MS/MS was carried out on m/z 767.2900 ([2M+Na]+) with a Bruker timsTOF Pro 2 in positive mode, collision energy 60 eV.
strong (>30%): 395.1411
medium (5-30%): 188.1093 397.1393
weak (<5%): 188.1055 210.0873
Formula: C20H24N2O3S
Groups: lactam, sulfonamide, benzene ring
Name: 2,5-dimethyl-N-[2-(2-oxopyrrolidin-1-yl)-1-phenylethyl]benzene-1-sulfonamide
Smiles: Cc1ccc(C)c(S(=O)(=O)NC(CN2CCCC2=O)c2ccccc2)c1
